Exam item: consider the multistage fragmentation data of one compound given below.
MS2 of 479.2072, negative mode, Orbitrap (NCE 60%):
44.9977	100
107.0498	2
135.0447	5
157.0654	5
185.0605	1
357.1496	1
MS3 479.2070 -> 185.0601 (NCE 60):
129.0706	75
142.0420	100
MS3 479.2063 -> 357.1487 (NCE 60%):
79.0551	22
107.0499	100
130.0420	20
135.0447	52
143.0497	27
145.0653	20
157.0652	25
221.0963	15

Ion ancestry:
C25H32FO8- -(C13H23FO6)-> C12H9O2-
adduct	[M+HCOO]-
formula	C24H31FO6
smiles	CC1(C)OC2CC3C4CC(F)C5=CC(=O)C=CC5(C)C4C(O)CC3(C)C2(C(=O)CO)O1
name	flunisolide
